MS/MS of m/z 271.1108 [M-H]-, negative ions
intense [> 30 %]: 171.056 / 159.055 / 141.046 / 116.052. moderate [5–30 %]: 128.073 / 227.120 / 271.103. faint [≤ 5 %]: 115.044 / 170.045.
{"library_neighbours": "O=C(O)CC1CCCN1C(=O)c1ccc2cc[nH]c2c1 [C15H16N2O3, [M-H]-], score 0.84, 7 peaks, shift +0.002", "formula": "C15H16N2O3", "fragments": "227.120 C14H15N2O-; 171.056 C10H7N2O-; 141.046 C9H5N2-; 128.073 C6H10NO2-; 116.052 C8H6N-", "smiles": "CC1(C(=O)O)CCN(C(=O)c2ccc3[nH]ccc3c2)C1", "instrument": "Bruker timsTOF Pro 2", "collision_energy": "40 eV", "ccs": "183.8"}
